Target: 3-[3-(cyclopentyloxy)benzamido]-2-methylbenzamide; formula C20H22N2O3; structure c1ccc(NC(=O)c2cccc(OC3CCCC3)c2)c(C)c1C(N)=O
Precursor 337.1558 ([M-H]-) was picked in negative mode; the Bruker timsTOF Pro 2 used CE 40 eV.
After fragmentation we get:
MZ:92.026 rel:999 id:C6H4O-, MZ:93.034 rel:145 id:C6H5O-, MZ:175.053 rel:258 id:C9H7N2O2-, MZ:196.073 rel:52, MZ:204.102 rel:35 id:C12H14NO2-, MZ:205.086 rel:50, MZ:207.069 rel:41 id:C14H9NO-, MZ:208.078 rel:58 id:C14H10NO-, MZ:224.072 rel:96 id:C14H10NO2-, MZ:225.080 rel:451 id:C14H11NO2-, MZ:226.089 rel:329 id:C14H12NO2-, MZ:249.070 rel:65, MZ:250.075 rel:135 id:C15H10N2O2-, MZ:251.080 rel:153 id:C15H11N2O2-, MZ:267.075 rel:735 id:C15H11N2O3-, MZ:268.086 rel:77 id:C15H12N2O3-, MZ:269.094 rel:102 id:C15H13N2O3-, MZ:294.146 rel:46 id:C19H20NO2-, MZ:319.141 rel:84, MZ:337.155 rel:134 id:C20H21N2O3-
